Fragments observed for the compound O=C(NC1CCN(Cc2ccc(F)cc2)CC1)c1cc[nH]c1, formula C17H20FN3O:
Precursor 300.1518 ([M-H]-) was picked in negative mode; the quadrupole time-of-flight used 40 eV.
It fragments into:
66.035; 100 (C4H4N-)
108.034; 10 (C5H4N2O-)
135.055; 5 (C7H7N2O-)
300.152; 7 (C17H19FN3O-)
